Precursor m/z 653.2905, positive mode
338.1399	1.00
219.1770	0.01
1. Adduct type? [2M+Na]+
2. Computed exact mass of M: 315.1504
3. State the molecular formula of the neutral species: C15H25NO4S
4. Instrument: Bruker timsTOF Pro 2
5. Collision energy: 20/40/60 eV combined
6. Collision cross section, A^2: 293.6
